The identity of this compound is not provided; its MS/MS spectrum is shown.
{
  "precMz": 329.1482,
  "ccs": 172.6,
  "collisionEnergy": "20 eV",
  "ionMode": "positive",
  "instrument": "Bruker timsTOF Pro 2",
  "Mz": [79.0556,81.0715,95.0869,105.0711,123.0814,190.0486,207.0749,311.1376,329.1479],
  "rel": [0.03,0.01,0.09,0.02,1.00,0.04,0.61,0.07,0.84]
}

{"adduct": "[M+H]+", "neutral_mass": "328.1399", "precursor_ion": "C16H20F3N2O2+", "fragments": "311.1376 C16H18F3N2O+; 207.0749 C8H10F3N2O+; 95.0869 C7H11+", "neutral_losses": "H2O (water) to 311.1376", "formula": "C16H19F3N2O2", "rdbe": "7", "groups": "amide, pyridine, trifluoromethyl", "smiles": "C(=O)(NCc1cccc(OCC(F)(F)F)n1)C1CC12CCCC2", "name": "N-{[6-(2,2,2-trifluoroethoxy)pyridin-2-yl]methyl}spiro[2.4]heptane-1-carboxamide"}
